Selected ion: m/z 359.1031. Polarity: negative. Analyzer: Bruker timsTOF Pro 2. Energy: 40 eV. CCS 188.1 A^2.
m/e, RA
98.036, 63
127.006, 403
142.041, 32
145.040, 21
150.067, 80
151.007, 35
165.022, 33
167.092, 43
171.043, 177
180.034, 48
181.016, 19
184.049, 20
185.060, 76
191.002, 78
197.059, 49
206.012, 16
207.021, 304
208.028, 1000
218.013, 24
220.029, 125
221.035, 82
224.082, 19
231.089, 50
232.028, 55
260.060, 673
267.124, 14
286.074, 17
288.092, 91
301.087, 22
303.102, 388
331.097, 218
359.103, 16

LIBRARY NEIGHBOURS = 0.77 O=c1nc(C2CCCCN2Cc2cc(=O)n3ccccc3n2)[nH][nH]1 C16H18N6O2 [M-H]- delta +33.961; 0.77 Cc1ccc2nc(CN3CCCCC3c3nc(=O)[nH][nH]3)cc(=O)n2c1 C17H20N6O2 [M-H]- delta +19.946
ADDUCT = [M-H]-
NEUTRAL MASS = 360.1102
FORMULA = C16H17ClN6O2
FRAGMENTS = 260.060 C13H11ClN3O-; 220.029 C10H7ClN3O-; 208.028 C9H7ClN3O-
GROUPS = tertiary amine, pyridine, piperidine, pyrimidine, aryl chloride
SMILES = O=c1nc(C2CCCCN2Cc2cc(=O)n3cc(Cl)ccc3n2)[nH][nH]1
NAME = 5-[1-({7-chloro-4-oxo-4H-pyrido[1,2-a]pyrimidin-2-yl}methyl)piperidin-2-yl]-2,3-dihydro-1H-1,2,4-triazol-3-one
